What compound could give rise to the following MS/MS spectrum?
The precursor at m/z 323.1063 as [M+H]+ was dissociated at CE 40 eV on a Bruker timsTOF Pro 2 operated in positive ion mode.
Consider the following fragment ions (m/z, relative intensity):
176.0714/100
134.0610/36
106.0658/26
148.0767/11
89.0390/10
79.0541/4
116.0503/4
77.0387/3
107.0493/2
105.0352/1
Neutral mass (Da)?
322.0987
Identify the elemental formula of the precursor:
C15H19N2O4S+
Which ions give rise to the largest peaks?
176.0714 C10H10NO2+; 148.0767 C9H10NO+; 134.0610 C8H8NO+; 116.0503 C8H6N+; 106.0658 C7H8N+; 89.0390 C7H5+; 79.0541 C6H7+; 77.0387 C6H5+
Determine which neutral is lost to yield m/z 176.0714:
C5H9NO2S
What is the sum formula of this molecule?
C15H18N2O4S
Any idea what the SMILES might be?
CC(=O)NCc1ccc(C(=O)NC2(C(=O)O)CCSC2)cc1
